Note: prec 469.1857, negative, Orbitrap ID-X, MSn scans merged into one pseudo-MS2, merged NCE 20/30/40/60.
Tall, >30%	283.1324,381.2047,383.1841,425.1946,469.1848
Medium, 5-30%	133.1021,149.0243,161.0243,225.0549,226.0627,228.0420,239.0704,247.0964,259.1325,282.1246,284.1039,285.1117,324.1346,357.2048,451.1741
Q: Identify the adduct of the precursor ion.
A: [M-H]-
Q: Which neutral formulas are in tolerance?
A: C27H31FO4S (+0.6 ppm), C15H32ClFN10S2 (+0.9 ppm), C20H23FN10O3 (-1.9 ppm), C26H30O8 (-2.3 ppm), C19H36ClFN4O2S2 (-4.8 ppm); 126 CHNOPSFCl formulas within 5 ppm
Q: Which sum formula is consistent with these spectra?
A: C26H30O8
Q: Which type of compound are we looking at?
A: Depsides and depsidones
Q: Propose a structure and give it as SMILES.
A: CCCCCC(=O)Cc1cc(O)cc2c1C(=O)Oc1cc(O)c(C(=O)O)c(CCCCC)c1O2
Q: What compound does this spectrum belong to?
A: Physodic acid
